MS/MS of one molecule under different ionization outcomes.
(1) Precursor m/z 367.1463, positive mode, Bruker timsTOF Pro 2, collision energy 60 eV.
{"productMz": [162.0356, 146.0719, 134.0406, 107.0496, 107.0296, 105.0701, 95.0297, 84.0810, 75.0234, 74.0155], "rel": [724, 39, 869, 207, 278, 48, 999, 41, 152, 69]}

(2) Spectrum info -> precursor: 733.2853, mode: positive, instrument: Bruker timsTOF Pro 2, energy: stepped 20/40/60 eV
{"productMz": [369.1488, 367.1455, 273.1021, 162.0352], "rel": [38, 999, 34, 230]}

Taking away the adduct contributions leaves 366.1390 from 367.1463 as [M+H]+; 366.1390 from 733.2853 as [2M+H]+.
Formula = C21H19FN2O3
Fragments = from the [M+H]+ precursor, 162.0356 C9H5FNO+, 134.0406 C8H5FN+, 107.0496 C7H7O+, 95.0297 C6H4F+, 75.0234 C6H3+
Smiles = O=C(c1cc(-c2cccc(F)c2)no1)N1CCC(c2ccc(O)cc2)CC1
